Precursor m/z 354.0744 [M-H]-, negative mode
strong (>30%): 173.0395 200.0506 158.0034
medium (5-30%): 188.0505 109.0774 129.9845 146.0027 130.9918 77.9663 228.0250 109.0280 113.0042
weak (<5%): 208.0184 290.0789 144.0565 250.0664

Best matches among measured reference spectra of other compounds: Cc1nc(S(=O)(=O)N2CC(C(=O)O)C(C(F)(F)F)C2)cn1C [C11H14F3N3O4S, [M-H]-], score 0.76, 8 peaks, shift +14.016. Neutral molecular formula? C12H16F3N3O4S. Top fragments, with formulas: 188.0505 C6H10N3O2S-; 173.0395 C6H9N2O2S-; 158.0034 C4H4N3O2S-; 146.0027 C3H4N3O2S-; 130.9918 C3H3N2O2S-; 129.9845 C3H2N2O2S-; 109.0774 C6H9N2-; 77.9663 NO2S-. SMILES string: CC(C)n1cnc(S(=O)(=O)N2CC(C(=O)O)C(C(F)(F)F)C2)c1. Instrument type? Bruker timsTOF Pro 2. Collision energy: 40 eV. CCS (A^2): 166.7.
